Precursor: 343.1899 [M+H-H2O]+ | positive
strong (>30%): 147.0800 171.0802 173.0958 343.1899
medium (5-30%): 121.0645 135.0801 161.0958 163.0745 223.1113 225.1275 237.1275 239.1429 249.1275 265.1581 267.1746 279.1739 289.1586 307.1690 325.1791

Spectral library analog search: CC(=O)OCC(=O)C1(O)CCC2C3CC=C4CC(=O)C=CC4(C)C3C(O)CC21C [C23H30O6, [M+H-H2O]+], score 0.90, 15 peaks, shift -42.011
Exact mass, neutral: 360.1937
Formula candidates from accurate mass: C21H28O5 (-1.3 ppm), C17H24F4N4 (-1.4 ppm), C10H30ClN8O2P (+3.9 ppm), C16H31F3O3S (-3.9 ppm); 24 CHNOPSFCl formulas within 5 ppm
Formula: C21H28O5
What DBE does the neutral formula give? 8
Chemical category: Hydroxysteroids
What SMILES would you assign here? CC12C=CC(=O)C=C1CCC1C2C(O)CC2(C)C1CCC2(O)C(=O)CO
Identity: prednisolone
Instrument: Orbitrap ID-X
Energy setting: NCE 20%
